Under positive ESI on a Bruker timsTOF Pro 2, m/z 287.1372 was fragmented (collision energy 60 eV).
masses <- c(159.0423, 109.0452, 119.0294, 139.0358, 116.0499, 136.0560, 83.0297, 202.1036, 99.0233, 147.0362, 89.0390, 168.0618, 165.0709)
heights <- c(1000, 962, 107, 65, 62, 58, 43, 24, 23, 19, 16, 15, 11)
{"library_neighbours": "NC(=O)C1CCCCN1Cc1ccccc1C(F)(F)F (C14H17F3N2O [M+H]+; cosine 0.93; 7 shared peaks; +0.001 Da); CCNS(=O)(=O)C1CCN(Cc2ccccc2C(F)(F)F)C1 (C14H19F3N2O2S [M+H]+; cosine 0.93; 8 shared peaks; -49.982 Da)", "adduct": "[M+H]+", "candidate_formulas": "C14H17F3N2O (+2.2 ppm), C12H14N8O (+3.0 ppm), C11H19ClN6O (-3.4 ppm), C9H18N8OS (-8.8 ppm); 29 CHNOPSFCl formulas within 10 ppm", "formula": "C14H17F3N2O", "precursor_ion": "C14H18F3N2O+", "fragments": "159.0423 C8H6F3+; 119.0294 C8H4F+; 109.0452 C7H6F+", "smiles": "O=C(N)C1(NCc2ccccc2C(F)(F)F)CCCC1"}
